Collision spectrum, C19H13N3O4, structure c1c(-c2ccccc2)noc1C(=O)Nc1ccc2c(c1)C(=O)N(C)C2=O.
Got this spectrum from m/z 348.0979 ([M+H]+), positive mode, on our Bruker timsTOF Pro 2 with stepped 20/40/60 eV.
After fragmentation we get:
Ion m/z|norm. int.|Ion
75.022|10.9|C6H3+
77.039|26.4|C6H5+
89.039|9.1|C7H5+
103.018|23.0|C7H3O+
103.055|10.6|
116.050|48.8|C8H6N+
118.030|8.9|C7H4NO+
144.044|86.2|C9H6NO+
146.061|16.1|C9H8NO+
174.019|22.7|C9H4NO3+
175.051|10.9|C9H7N2O2+
177.066|8.7|C9H9N2O2+
203.046|59.2|C10H7N2O3+
348.100|100.0|C19H14N3O4+
